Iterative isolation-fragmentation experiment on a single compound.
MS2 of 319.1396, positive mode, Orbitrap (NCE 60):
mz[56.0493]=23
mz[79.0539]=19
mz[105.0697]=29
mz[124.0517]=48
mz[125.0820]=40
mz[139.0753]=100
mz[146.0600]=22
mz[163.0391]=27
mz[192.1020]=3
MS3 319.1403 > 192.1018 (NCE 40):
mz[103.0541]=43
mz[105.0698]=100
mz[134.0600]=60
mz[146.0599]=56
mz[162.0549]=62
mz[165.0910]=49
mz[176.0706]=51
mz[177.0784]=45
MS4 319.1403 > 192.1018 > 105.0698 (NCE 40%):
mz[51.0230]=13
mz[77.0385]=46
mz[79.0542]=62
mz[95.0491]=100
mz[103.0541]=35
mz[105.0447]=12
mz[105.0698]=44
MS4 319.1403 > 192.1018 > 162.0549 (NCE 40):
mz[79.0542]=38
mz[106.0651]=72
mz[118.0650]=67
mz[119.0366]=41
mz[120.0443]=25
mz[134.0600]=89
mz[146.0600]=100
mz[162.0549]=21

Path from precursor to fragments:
C15H19N4O4+ -(C4H5N3O2)-> C11H14NO2+ -(C3H5NO2)-> C8H9+
C15H19N4O4+ -(C4H5N3O2)-> C11H14NO2+ -(C2H6)-> C9H8NO2+
Q: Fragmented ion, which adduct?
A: [M+H]+
Q: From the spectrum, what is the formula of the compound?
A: C15H18N4O4
Q: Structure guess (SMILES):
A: COc1cc(OC)cc(C(C(=O)O)N2CCn3ncnc3C2)c1
